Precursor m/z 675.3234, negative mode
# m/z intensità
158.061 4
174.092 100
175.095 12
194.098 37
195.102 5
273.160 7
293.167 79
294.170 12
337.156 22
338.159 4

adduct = [2M-H]-
formula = C17H23FN2O4
fragments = 293.167 C16H22FN2O2-, 273.160 C16H21N2O2-, 194.098 C11H13FNO-, 174.092 C11H12NO-, 158.061 C10H8NO-
smiles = CC(C)CC(=O)Nc1ccc(C(=O)NC(C(=O)O)C(C)C)cc1F
name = (2R)-2-{[3-fluoro-4-(3-methylbutanamido)phenyl]formamido}-3-methylbutanoic acid
instrument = Bruker timsTOF Pro 2
collision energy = 60 eV
ccs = 263.9
